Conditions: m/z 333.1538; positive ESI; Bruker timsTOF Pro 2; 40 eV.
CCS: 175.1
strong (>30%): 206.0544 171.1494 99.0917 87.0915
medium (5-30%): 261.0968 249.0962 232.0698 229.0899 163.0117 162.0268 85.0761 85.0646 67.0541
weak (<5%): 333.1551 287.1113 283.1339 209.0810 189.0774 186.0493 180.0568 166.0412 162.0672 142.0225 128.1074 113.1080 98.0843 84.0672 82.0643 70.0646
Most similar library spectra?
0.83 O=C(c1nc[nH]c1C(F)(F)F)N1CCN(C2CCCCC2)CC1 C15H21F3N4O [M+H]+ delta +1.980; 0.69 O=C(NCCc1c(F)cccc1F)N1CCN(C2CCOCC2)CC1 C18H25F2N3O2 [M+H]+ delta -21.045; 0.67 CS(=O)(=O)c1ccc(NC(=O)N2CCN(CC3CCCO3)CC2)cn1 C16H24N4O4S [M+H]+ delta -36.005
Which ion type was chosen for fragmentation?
[M+H]+
What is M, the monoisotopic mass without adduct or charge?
332.1460
Formula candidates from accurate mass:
C14H19F3N4O2 (+1.5 ppm), C15H24O8 (-1.8 ppm), C12H25FO9 (-5.2 ppm); 51 CHNOPSFCl formulas within 10 ppm
Formula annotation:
C14H19F3N4O2
Which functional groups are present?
amide; tertiary amine; piperazine; imidazole; trifluoromethyl
Output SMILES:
O=C(c1nc[nH]c1C(F)(F)F)N1CCN(C2CCOCC2)CC1
